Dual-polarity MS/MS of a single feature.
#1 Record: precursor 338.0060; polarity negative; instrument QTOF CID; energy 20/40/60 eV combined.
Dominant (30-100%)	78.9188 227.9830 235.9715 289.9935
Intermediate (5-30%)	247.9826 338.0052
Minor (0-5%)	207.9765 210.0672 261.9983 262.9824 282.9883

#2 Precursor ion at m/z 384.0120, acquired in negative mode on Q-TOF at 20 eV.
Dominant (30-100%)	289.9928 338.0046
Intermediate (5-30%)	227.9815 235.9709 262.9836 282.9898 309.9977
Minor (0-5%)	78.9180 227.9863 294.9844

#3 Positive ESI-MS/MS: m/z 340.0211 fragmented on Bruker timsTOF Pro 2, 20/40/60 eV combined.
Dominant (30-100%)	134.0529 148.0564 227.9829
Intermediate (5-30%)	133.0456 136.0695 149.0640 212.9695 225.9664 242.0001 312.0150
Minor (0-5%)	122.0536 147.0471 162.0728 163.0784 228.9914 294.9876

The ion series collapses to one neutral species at 339.0133 from 338.0060 as [M-H]-; 339.0138 from 384.0120 as [M+HCOO]-; 339.0138 from 340.0211 as [M+H]+.
Formula: C12H11BrFN5O
Fragments: from the [M+H]+ precursor, 227.9829 C9H8BrFN+; 225.9664 C9H6BrFN+; 148.0564 C9H7FN+; 134.0529 C9H7F+; 133.0456 C9H6F+
Smiles: O=C(Cn1cnnn1)N1CCc2cc(Br)cc(F)c2C1
